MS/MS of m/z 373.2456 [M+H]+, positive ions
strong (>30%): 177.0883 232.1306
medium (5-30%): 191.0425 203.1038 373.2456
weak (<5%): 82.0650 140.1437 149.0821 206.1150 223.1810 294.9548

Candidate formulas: C18H28N8O (-0.8 ppm), C13H28F4N8 (+2.7 ppm), C17H32N4O5 (+2.8 ppm); 13 CHNOPSFCl formulas within 5 ppm. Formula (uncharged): C18H28N8O. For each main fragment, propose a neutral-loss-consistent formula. 232.1306 C10H14N7+, 203.1038 C9H11N6+, 177.0883 C7H9N6+. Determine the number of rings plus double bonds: 9. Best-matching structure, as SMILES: CC1CCC(NC(=O)CN2CCN(c3ncnc4c3nnn4C)CC2)CC1. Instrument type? Orbitrap ID-X. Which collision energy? NCE 30%.
